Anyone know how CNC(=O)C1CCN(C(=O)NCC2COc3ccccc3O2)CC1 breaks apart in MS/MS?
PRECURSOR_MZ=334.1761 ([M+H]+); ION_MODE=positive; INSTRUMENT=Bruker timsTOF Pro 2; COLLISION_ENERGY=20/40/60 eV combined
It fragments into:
strong (>30%): 112.0764 169.0976 334.1760
medium (5-30%): 84.0816 126.0921 143.1187
weak (<5%): 94.0659 141.1034
CCS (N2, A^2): 174.5
